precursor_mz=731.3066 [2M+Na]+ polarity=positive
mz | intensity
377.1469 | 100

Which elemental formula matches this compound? C20H22N2O4. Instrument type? Bruker timsTOF Pro 2. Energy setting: stepped 20/40/60 eV. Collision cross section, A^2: 279.4.
